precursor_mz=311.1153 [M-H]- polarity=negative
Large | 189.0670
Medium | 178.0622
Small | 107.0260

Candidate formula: C16H16N4O3
Double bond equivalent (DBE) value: 11
Which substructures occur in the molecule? amide, nitrile, benzene ring, pyrimidine
Output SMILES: CCn1cc(C#N)c(=O)n(CC(=O)Nc2ccc(C)cc2)c1=O
Which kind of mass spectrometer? Bruker timsTOF Pro 2
CE: 20 eV
Collision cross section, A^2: 183.6
